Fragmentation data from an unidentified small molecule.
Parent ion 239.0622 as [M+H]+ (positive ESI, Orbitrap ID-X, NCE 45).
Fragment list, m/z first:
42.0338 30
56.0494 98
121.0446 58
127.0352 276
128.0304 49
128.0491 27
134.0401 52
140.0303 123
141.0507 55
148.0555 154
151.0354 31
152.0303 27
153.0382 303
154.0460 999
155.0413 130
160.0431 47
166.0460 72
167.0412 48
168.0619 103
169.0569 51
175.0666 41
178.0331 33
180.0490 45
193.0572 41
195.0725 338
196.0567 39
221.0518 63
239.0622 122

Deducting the [M+H]+ adduct from the precursor gives 239.0622 - 1.0073 = 238.0549 Da.
Candidate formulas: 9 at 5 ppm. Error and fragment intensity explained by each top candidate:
C11H8F2N2O2 -1.9 ppm, 100%
C14H7FN2O +2.9 ppm, 15%
C6H14N4O2S2 -3.8 ppm, 28%
The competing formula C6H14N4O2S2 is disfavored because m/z 175.0666, explained by C11H8F2N2O2 as C10H8FN2+, is not a subformula ion of it.
On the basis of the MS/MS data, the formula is C11H8F2N2O2 (-1.9 ppm; 8 rings and double bonds).
Identify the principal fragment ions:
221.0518 C11H7F2N2O+, loss of water (H2O)
195.0725 C10H9F2N2+, loss of carbon dioxide (CO2)
193.0572 C10H7F2N2+, loss of formic acid (or H2O + CO) (CH2O2)
180.0490 C9H6F2N2+, loss of C2H3O2
178.0331 C9H4F2N2+, loss of C2H5O2
175.0666 C10H8FN2+, loss of CHFO2
160.0431 C9H5FN2+, loss of C2H4FO2
Pieces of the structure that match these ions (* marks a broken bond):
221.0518 *C(=O)c1cnn(-c2ccc(F)cc2F)c1C
195.0725 *c1cnn(-c2ccc(F)cc2F)c1C
193.0572 *c1cnn(-c2ccc(F)cc2F)c1C
180.0490 *c1cnn(-c2ccc(F)cc2F)c1*
Structure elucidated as Cc1c(C(=O)O)cnn1-c1ccc(F)cc1F; its formula is C11H8F2N2O2.
